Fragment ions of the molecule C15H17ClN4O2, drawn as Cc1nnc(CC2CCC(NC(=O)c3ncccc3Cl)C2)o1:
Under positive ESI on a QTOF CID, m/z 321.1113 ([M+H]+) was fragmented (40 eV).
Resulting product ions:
minor [≤ 5 %]:
67.0554 [C5H7+] 76.0192 [C5H2N+] 79.0554 [C6H7+] 81.0711 [C6H9+] 139.0057 [C6H4ClN2+] 261.0914 [C13H14ClN4+]
moderate [5–30 %]:
123.0930 [C7H11N2+] 130.0063 157.0172 [C6H6ClN2O+]
major [> 30 %]:
99.0561 [C4H7N2O+] 111.9955 [C5H3ClN+] 139.9904 [C6H3ClNO+] 165.1031 [C9H13N2O+]
CCS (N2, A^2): 168.8
